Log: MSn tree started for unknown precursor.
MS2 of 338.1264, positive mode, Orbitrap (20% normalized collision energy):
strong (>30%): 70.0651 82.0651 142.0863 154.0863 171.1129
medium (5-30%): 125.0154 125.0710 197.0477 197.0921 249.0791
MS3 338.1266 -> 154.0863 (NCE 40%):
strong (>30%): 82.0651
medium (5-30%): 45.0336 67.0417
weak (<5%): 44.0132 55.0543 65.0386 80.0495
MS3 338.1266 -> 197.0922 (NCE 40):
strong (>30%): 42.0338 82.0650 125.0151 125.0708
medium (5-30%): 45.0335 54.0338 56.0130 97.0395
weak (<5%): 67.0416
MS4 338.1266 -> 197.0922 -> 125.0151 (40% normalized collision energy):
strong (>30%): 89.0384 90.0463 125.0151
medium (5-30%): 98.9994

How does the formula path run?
C16H21ClN3O3+ -(C8H9ClN2O)-> C8H12NO2+
C16H21ClN3O3+ -(C7H8ClN)-> C9H13N2O3+
Adduct: [M+H]+
Formula: C16H20ClN3O3
Smiles: CC1OC2(CCN(C(=O)NCc3ccccc3Cl)CC2)NC1=O
